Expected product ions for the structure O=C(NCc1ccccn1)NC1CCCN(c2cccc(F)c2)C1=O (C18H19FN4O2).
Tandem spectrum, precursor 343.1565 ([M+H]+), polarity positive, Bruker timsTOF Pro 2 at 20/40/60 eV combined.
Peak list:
**large** 92.0496 [C6H6N+],135.0557 [C7H7N2O+],204.0775 [C10H10N3O2+],343.1570 [C18H20FN4O2+]
**medium** 70.0653 [C4H8N+],109.0764 [C6H9N2+],164.0875 [C10H11FN+],189.0978,191.0759,209.1093 [C11H14FN2O+],232.1076 [C12H14N3O2+],325.1460 [C18H18FN4O+]
